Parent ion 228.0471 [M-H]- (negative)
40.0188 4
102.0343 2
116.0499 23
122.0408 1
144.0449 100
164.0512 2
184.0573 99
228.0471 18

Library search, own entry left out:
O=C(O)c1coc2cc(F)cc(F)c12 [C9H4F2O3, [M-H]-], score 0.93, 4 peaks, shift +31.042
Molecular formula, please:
C10H9F2NO3
Formula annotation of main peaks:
184.0573 C9H8F2NO-, 144.0449 C9H6NO-, 116.0499 C8H6N-
SMILES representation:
CC(=O)Nc1ccccc1C(F)(F)C(=O)O
Which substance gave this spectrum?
2-(2-acetamidophenyl)-2,2-difluoroacetic acid
Instrument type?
Orbitrap ID-X
Collision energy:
NCE 15/20/60 merged
